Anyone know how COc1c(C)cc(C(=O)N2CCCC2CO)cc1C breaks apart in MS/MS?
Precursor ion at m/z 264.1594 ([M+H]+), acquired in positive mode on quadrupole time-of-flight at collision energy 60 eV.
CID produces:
abundant	77.0400	79.0556	91.0553	103.0554	105.0709
less abundant	105.0344	115.0550	119.0499	120.0578	163.0761
CCS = 164.8
